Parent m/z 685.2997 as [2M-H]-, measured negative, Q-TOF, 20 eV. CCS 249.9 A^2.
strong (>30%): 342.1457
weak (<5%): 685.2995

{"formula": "C18H21N3O4", "fragments": "342.1457 C18H20N3O4-"}
